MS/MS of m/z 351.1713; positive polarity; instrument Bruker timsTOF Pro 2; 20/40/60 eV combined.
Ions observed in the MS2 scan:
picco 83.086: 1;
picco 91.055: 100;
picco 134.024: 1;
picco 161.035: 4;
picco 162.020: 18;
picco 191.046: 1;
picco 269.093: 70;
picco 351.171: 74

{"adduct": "[M+H]+", "formula": "C21H22N2O3", "smiles": "c1ccccc1CN(C(=O)c1ccc2oc(=O)[nH]c2c1)C1CCCCC1"}
